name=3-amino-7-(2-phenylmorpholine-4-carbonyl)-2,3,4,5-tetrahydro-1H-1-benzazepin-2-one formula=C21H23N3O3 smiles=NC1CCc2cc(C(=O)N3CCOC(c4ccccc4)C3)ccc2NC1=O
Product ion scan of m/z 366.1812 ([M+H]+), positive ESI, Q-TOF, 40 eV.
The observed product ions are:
158.0607: 100 C10H8NO+, 134.0604: 13 C8H8NO+, 321.1606: 12 C20H21N2O2+
203.0825: 7 C11H11N2O2+, 234.1284: 6 C17H16N+, 130.0658: 6 C9H8N+
295.1450: 6 C18H19N2O2+, 175.0874: 4 C10H11N2O+
Collision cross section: 205.2
